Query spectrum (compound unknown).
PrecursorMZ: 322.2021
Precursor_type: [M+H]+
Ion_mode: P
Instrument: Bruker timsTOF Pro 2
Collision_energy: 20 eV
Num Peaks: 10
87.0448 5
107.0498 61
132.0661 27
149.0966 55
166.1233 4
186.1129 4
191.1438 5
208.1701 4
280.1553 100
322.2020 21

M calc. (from [M+H]+): 322.2021 - 1.0073 = 321.1948 Da
Formula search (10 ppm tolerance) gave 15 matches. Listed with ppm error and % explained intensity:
C18H27NO4 +2.5 ppm, 100%
C16H24FN5O -5.2 ppm, 49%
C12H28N5O3P +5.8 ppm, 56%
C18H28ClN3 -7.3 ppm, 46%
Given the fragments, C18H27NO4 is the most plausible formula (+2.5 ppm; RDBE 6).
Taking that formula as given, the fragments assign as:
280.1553 C15H22NO4+, loss of propene (C3H6)
191.1438 C13H19O+, loss of C5H9NO3
166.1233 C10H16NO+, loss of C8H12O3
149.0966 C10H13O+, loss of C8H15NO3
132.0661 C5H10NO3+, loss of C13H18O
107.0498 C7H7O+, loss of C11H21NO3; hydroxybenzyl
87.0448 C4H7O2+, loss of C14H21NO2
Observed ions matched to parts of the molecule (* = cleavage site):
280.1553 *Oc1ccc(CCC(C)NC(=O)C2COCCO2)cc1
191.1438 *C(C)CCc1ccc(OC(C)C)cc1
166.1233 *NC(C)CCc1ccc(O*)cc1
149.0966 *Cc1ccc(OC(C)C)cc1
Everything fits N-{4-[4-(propan-2-yloxy)phenyl]butan-2-yl}-1,4-dioxane-2-carboxamide, C18H27NO4, SMILES CC(CCc1ccc(OC(C)C)cc1)NC(=O)C1COCCO1.
